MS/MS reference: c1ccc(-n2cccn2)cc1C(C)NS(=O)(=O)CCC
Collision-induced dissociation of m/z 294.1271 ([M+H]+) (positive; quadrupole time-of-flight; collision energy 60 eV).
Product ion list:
156.0683:43 144.0794:63 143.0734:64 130.0654:57 129.0578:45 128.0556:35 127.0546:49 117.0703:46 115.0545:53 103.0546:85 91.0547:41 77.0388:100
